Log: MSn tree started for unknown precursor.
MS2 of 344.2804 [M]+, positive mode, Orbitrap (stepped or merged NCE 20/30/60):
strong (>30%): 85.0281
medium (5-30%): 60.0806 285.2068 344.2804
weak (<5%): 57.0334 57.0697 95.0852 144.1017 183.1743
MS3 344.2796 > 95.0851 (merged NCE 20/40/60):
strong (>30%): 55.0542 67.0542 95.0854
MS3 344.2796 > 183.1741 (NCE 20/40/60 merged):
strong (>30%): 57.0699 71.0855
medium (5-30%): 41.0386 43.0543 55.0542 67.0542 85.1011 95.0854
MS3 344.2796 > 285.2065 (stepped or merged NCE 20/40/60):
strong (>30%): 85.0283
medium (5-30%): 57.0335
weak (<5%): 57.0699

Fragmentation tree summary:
C19H38NO4+ -(C12H27NO4)-> C7H11+
C19H38NO4+ -(C7H15NO3)-> C12H23O+
C19H38NO4+ -(C3H9N)-> C16H29O4+
Give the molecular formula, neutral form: C19H38NO4+. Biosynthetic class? Fatty acids > Fatty esters > Fatty acyl carnitines. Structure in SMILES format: CCCCCCCCCCCC(=O)OC(CC(=O)O)C[N+](C)(C)C. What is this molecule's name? Lauroylcarnitine. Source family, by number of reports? Hominidae.
